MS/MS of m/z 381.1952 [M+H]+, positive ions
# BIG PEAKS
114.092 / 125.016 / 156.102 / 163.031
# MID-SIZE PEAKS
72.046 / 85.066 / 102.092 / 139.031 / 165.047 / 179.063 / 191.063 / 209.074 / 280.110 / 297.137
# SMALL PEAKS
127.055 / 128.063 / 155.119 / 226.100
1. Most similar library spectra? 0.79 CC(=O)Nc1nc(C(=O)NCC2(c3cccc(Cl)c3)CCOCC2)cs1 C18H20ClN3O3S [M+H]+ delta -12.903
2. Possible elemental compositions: C18H25F5N2O (-2.1 ppm), C20H29ClN2O3 (+3.3 ppm), C18H31ClF2N2S (+3.9 ppm), C18H33FO3S2 (+6.3 ppm), C14H29F4N2O3P (+7.2 ppm); 68 CHNOPSFCl formulas within 10 ppm
3. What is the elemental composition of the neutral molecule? C20H29ClN2O3
4. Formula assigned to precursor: C20H30ClN2O3+
5. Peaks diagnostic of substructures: 125.016 = chlorobenzyl
6. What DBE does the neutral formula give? 7
7. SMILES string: CC(C)(C)C(=O)NCCC(=O)NCC1(c2ccc(Cl)cc2)CCOCC1
8. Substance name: N-[2-({[4-(4-chlorophenyl)oxan-4-yl]methyl}carbamoyl)ethyl]-2,2-dimethylpropanamide
9. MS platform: Bruker timsTOF Pro 2
10. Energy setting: 40 eV
